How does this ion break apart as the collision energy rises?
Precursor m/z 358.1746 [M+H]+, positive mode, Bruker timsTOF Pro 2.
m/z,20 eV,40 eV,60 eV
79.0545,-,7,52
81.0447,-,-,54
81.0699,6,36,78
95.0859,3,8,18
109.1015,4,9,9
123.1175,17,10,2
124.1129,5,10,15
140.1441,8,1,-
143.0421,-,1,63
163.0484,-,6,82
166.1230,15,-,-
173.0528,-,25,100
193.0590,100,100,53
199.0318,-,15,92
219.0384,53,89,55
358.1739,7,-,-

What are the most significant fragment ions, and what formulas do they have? 219.0384 C8H6F3N2O2+; 199.0318 C8H5F2N2O2+; 193.0590 C7H8F3N2O+; 166.1230 C10H16NO+; 163.0484 C6H6F3N2+; 143.0421 C6H5F2N2+; 124.1129 C8H14N+; 123.1175 C9H15+. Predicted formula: C17H22F3N3O2. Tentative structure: O=c1c(NC(=O)N2CC3(CCC3)C2C(C)C)cccn1CC(F)(F)F.
